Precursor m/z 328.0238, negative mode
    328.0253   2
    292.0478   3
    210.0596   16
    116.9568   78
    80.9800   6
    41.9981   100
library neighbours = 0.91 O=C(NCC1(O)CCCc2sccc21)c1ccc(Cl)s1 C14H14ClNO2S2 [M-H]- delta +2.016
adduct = [M-H]-
formula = C14H16ClNO2S2
fragments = 210.0596 C10H12NO2S-; 116.9568 C4H2ClS-; 41.9981 CNO-
rdbe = 7
smiles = O=C(NCCC(CCO)c1cccs1)c1ccc(Cl)s1
instrument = Orbitrap ID-X
collision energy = NCE 30
